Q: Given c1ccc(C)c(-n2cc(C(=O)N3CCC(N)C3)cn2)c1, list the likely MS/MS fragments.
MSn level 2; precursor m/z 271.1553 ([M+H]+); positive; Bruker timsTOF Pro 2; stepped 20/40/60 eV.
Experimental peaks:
91.0553  7% = C7H7+
103.0553  4%
130.0660  8%
142.0551  6% = C9H6N2+
157.0768  4% = C10H9N2+
158.0627  3%
159.0572  2%
185.0722  100% = C11H9N2O+
271.1562  12% = C15H19N4O+
